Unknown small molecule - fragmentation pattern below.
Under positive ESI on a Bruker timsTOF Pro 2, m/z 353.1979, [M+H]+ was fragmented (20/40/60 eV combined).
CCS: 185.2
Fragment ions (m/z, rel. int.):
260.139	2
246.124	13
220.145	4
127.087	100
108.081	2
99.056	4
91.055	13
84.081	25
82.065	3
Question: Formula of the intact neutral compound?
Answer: C20H24N4O2
Question: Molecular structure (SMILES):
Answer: O=C(NCc1ccccc1)NC1CCN(C(=O)Nc2ccccc2)CC1
